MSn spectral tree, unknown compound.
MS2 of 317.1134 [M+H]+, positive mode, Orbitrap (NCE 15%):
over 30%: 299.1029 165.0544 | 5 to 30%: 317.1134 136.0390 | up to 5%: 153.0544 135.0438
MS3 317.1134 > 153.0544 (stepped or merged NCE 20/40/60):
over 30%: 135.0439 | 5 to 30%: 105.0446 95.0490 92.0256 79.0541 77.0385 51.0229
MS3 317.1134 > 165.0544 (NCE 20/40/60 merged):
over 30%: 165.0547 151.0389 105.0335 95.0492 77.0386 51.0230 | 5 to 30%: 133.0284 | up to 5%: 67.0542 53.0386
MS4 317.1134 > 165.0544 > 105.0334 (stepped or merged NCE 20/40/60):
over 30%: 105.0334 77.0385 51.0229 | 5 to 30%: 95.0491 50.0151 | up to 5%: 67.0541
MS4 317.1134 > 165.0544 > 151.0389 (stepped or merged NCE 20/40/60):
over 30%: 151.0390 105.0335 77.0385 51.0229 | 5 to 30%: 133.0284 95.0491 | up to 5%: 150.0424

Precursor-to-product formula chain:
C16H17N2O5+ -(C8H8N2O2)-> C8H9O3+
C16H17N2O5+ -(C7H8N2O2)-> C9H9O3+ -(C2H4O2)-> C7H5O+
C16H17N2O5+ -(C7H8N2O2)-> C9H9O3+ -(CH2)-> C8H7O3+
{"formula": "C16H16N2O5", "smiles": "COc1ccc(C(=O)NCc2ccc(OC)c(C(=O)O)c2)cn1"}
